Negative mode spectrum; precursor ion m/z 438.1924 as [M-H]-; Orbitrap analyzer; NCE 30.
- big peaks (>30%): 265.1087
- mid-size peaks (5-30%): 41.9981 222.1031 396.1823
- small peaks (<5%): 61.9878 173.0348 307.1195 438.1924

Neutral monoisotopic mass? 439.2008. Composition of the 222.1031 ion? C14H12N3-. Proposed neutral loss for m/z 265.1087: C11H11NO. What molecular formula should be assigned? C26H25N5O2. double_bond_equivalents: 17. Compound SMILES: CC(=O)N1CCC(NC(=O)c2cc(-c3ccccc3)nc3c2c(C)nn3C)c2ccccc21.
